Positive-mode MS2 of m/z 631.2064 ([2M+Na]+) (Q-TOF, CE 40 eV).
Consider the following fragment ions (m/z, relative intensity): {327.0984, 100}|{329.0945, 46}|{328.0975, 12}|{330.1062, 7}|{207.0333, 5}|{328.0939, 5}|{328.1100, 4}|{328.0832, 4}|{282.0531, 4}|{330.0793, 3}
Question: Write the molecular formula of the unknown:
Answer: C15H17ClN4O
Question: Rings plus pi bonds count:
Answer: 9
